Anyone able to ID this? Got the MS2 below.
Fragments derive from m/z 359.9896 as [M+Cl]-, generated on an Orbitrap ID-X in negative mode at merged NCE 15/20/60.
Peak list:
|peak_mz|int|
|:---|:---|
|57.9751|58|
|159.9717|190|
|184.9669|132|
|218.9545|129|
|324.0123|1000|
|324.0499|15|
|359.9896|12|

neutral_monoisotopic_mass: 325.0207
Which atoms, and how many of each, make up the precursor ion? C14H13Cl3N3S-
Top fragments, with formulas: 324.0123 C14H12Cl2N3S-; 159.9717 C6H4Cl2N-; 57.9751 CNS-
What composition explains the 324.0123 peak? C14H12Cl2N3S-
Loss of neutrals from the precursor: ClH (hydrogen chloride) to 324.0123
What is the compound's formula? C14H13Cl2N3S
Unsaturation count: 9
List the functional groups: aniline nitrogen, benzene ring, pyridine, aryl chloride
Assigned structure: S=C(NCCc1ccccn1)Nc1ccc(Cl)c(Cl)c1
